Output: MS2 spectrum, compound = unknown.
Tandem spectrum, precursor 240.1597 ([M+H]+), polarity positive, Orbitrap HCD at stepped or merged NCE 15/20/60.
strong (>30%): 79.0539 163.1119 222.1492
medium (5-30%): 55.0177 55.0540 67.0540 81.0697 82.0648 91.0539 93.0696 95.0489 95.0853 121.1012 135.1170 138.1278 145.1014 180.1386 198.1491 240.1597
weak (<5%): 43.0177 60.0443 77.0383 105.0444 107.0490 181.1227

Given [M+H]+, one obtains M = 240.1597 - 1.0073 = 239.1524 Da.
Formula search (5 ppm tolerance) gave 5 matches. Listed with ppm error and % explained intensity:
C13H21NO3 +1.2 ppm, 93%
C6H21N7OS -1.7 ppm, 4%
C11H23F2NS +2.1 ppm, 2%
C10H22FNO4 -3.6 ppm, 1%
C8H22ClN5O +4.7 ppm, 1%
The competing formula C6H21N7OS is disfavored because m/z 163.1119, explained by C13H21NO3 as C11H15O+, is not a subformula ion of it.
C13H21NO3 was retained as the molecular formula: +1.2 ppm, RDBE 4, best fragment agreement.
Reading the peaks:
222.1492 C13H20NO2+, loss of water (H2O)
198.1491 C11H20NO2+, loss of ketene (C2H2O)
180.1386 C11H18NO+, loss of acetic acid (C2H4O2)
163.1119 C11H15O+, loss of C2H7NO2
138.1278 C9H16N+, loss of C4H6O3
93.0696 C7H9+, loss of C6H13NO3
79.0539 C6H7+, loss of C7H15NO3
Fragment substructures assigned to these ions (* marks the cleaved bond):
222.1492 *C(=O)CC(CC=CC=CCCC)NC(C)=O
198.1491 *NC(CC=CC=CCCC)CC(=O)O
180.1386 *C(CC=CC=CCCC)NC(C)=O
163.1119 *C(=O)CC(*)CC=CC=CCCC
What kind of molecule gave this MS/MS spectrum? Organic acids and derivatives > Carboxylic acids and derivatives > Amino acids, peptides, and analogues
Which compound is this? (5E,7E)-3-acetamidoundeca-5,7-dienoic acid, C13H21NO3, SMILES CCCC=CC=CCC(CC(=O)O)NC(C)=O.
